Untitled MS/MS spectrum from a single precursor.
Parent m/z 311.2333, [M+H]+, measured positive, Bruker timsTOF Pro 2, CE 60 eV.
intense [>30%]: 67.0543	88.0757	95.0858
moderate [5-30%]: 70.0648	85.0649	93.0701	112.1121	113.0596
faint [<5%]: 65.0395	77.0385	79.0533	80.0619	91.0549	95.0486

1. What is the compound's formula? C17H30N2O3
2. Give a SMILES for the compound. O=C(NCC1(N2CCOCC2)CCCCC1)C1CCCOC1
